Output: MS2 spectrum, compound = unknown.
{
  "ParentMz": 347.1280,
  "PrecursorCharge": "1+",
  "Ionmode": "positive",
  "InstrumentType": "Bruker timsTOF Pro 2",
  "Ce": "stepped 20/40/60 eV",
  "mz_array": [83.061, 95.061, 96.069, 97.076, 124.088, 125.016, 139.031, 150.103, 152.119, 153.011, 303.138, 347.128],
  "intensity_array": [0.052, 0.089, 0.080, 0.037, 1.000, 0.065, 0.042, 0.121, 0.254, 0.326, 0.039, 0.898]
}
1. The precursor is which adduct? [M+H]+
2. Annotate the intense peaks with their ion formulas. 153.011 C8H6ClO+, 152.119 C8H14N3+, 150.103 C8H12N3+, 124.088 C6H10N3+, 95.061 C5H7N2+
3. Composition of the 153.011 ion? C8H6ClO+
4. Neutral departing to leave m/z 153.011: C9H14N4O
5. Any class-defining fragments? 125.016 = chlorobenzyl
6. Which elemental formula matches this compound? C17H19ClN4O2
7. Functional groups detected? amide; lactam; benzene ring; pyrazole; aryl chloride
8. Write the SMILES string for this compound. Cc1ccc(C(=O)NC2CCN(c3cc(C)nn3C)C2=O)c(Cl)c1
